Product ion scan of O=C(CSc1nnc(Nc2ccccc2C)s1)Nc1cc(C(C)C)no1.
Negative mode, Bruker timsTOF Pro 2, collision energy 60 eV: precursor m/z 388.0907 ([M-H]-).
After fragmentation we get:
# m/z;Relative intensity (%);assignment
89.947;9;
96.009;14;C4H2NO2-
121.005;9;C5HN2O2-
125.072;5;C6H9N2O-
127.982;3;
131.062;100;
CCS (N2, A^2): 201.5
